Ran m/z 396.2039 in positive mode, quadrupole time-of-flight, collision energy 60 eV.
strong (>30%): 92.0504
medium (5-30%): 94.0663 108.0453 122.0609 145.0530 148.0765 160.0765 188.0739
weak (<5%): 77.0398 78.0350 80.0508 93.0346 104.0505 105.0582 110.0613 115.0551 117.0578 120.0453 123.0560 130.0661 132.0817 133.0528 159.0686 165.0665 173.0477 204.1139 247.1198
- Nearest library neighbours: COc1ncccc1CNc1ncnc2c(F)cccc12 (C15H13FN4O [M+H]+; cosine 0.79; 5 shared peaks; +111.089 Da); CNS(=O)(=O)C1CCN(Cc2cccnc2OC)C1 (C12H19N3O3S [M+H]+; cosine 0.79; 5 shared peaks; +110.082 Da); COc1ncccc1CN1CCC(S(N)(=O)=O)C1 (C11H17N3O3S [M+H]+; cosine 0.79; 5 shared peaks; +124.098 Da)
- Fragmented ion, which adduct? [M+H]+
- Determine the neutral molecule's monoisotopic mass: 395.1957
- Which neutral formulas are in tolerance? C21H25N5O3 (+2.2 ppm), C21H33NO2S2 (+3.4 ppm), C17H29F3N3O2P (+4.2 ppm); 62 CHNOPSFCl formulas within 10 ppm
- Give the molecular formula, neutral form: C21H25N5O3
- Formula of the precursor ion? C21H26N5O3+
- What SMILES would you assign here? O=C(NCc1cccnc1OC)c1nnn(-c2ccc(OC(C)C)cc2)c1CC
- So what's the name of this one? 5-ethyl-N-[(2-methoxypyridin-3-yl)methyl]-1-[4-(propan-2-yloxy)phenyl]-1H-1,2,3-triazole-4-carboxamide
